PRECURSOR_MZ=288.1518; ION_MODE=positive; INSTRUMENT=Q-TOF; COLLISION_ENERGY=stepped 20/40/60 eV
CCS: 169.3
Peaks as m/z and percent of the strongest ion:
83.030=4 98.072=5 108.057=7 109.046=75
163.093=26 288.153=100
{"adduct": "[M+H]+", "fragments": "163.093 C11H12F+, 109.046 C7H6F+, 98.072 C4H8N3+", "formula": "C16H18FN3O", "rdbe": "9", "groups": "amide; benzene ring; pyrazole; aryl fluoride", "smiles": "Cn1ccc(NC(=O)C2(c3cccc(F)c3)CCCC2)n1", "name": "1-(3-fluorophenyl)-N-(1-methyl-1H-pyrazol-3-yl)cyclopentane-1-carboxamide"}
